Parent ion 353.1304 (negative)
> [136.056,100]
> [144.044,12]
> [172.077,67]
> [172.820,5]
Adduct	[M-H]-
Candidate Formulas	C20H19FN2O3 (-0.8 ppm), C14H27ClN2O4S (-0.9 ppm), C10H23ClN8O2S (+6.7 ppm), C18H16F2N6 (-7.8 ppm), C17H23ClN2O4 (+8.6 ppm); 77 CHNOPSFCl formulas within 10 ppm
Formula	C20H19FN2O3
Smiles	O=C(C1CCCN1C(=O)c1ccccc1O)N1CCc2c(F)cccc21
Instrument	Bruker timsTOF Pro 2
Collision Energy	20 eV
Ccs	187.5
